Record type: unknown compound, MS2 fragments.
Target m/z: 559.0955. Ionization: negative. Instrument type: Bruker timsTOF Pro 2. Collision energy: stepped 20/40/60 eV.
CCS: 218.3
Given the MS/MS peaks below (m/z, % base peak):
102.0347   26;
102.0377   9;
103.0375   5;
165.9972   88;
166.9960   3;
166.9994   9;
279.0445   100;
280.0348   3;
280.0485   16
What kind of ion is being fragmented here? [2M-H]-. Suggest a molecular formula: C12H12N2O4S. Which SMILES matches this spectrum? N#Cc1cccc(S(=O)(=O)N2CCCC2C(=O)O)c1.
